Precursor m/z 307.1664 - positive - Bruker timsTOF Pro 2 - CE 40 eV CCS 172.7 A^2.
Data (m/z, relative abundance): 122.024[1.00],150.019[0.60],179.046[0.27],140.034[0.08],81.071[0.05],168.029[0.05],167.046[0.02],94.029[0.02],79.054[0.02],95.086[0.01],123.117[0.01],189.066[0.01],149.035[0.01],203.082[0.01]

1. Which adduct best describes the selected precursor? [M+H]+
2. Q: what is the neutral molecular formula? C16H22N2O4
3. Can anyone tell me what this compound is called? 6-{[2-methyl-2-(oxan-2-yl)propyl]carbamoyl}pyridine-3-carboxylic acid
4. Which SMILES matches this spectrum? CC(C)(CNC(=O)c1ccc(C(=O)O)cn1)C1CCCCO1
